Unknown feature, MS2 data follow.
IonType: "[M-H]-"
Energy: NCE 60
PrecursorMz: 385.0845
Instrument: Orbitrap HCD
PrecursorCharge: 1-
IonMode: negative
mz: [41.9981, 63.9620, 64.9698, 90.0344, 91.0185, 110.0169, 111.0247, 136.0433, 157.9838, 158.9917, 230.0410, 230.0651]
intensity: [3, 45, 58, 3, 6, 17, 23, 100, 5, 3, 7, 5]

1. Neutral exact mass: 386.0912
2. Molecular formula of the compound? C17H17F3N2O3S
3. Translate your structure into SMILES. CCC(C)NS(=O)(=O)c1ccc(F)c(C(=O)Nc2ccc(F)c(F)c2)c1
